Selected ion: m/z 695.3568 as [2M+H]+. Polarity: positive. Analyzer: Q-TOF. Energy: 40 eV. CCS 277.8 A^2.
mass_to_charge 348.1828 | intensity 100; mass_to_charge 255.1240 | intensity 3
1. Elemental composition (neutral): C20H21N5O
2. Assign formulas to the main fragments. 348.1828 C20H22N5O+, 255.1240 C14H15N4O+
3. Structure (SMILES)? O=C(Nc1ccccc1)Nc1ccc(-c2nnc3n2CCCCC3)cc1
